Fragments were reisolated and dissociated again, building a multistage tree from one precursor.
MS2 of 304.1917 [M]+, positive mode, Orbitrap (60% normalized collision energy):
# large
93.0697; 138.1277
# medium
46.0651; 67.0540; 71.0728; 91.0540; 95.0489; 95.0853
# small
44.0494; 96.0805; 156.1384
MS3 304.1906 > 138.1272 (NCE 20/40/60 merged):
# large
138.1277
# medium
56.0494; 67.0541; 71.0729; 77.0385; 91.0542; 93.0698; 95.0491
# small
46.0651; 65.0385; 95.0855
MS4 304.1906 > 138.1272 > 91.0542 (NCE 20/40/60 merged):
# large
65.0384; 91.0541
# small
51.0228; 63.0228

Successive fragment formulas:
C18H26NO3+ -(C9H10O3)-> C9H16N+ -(C2H9N)-> C7H7+
1. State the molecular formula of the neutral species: C18H26NO3+
2. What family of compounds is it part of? Tropane alkaloids
3. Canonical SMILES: C[N+]1(C)C2CCC1CC(OC(=O)C(CO)c1ccccc1)C2
4. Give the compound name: Methylatropine
